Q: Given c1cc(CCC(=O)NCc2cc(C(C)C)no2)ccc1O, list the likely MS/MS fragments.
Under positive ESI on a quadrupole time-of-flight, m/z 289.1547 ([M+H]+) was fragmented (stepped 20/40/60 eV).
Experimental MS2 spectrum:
72.0442 / 3 | 77.0385 / 10 | 79.0541 / 3 | 82.0287 / 4 | 99.0553 / 14
107.0493 / 100 | 121.0650 / 4 | 124.0759 / 7 | 141.1029 / 10 | 149.0603 / 4
289.1552 / 10
